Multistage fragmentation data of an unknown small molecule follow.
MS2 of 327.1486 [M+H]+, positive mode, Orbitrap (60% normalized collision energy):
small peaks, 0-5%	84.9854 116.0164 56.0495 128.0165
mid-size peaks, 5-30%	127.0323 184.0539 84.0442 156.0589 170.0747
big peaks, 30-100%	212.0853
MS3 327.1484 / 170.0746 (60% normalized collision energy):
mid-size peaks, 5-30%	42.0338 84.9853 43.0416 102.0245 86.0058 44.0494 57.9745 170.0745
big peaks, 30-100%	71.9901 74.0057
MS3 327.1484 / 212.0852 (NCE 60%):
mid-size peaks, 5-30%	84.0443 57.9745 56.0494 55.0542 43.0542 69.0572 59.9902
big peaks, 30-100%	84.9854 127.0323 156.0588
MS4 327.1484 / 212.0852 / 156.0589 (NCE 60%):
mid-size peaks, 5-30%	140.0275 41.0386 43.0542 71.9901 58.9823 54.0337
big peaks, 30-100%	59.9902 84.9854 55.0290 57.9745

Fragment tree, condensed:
C14H23N4O3S+, minus C7H11NO3 gives C7H12N3S+
C14H23N4O3S+, minus C5H9NO2 gives C9H14N3OS+, minus C3H4O gives C6H10N3S+
{"formula": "C14H22N4O3S", "smiles": "CC(C)c1nnc(N2CCOC(C(=O)N3CCOCC3)C2)s1"}
